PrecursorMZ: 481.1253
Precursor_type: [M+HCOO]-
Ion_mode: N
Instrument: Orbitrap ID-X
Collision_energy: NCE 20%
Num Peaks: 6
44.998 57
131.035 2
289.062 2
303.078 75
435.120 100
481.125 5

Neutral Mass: 436.1289
Formula: C22H25ClO7
Fragments: 435.120 C22H24ClO7-, 303.078 C17H16ClO3-
Class: Benzenoids > Benzene and substituted derivatives > Diphenylmethanes
Smiles: CCOc1ccc(Cc2cc(C34OCC(CO)(O3)C(O)C(O)C4O)ccc2Cl)cc1
Name: Ertugliflozin
